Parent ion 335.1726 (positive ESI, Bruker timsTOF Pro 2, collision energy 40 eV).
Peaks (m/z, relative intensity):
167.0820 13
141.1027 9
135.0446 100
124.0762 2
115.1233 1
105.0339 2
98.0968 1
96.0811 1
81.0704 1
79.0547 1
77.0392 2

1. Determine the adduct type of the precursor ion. [M+H]+
2. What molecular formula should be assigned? C16H22N4O4
3. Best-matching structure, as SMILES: c1(CNC(=O)N2CCCC(CNC(N)=O)C2)ccc2c(c1)OCO2
4. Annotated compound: N-[(1,3-dioxaindan-5-yl)methyl]-3-[(carbamoylamino)methyl]piperidine-1-carboxamide
